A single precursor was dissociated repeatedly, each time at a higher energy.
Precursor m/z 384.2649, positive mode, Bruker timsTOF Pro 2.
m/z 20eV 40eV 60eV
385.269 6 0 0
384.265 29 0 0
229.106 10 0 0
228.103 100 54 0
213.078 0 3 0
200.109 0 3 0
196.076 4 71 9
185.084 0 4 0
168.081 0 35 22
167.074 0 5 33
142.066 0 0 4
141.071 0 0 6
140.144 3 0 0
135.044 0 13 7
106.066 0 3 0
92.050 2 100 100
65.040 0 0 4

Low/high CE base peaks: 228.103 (C14H14NO2+) / 92.050 (C6H6N+).
adduct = [M+H]+
formula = C23H33N3O2
smiles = COc1cc(CNC2CC(C)(C)NC(C)(C)C2)ccc1OCc1ccncc1
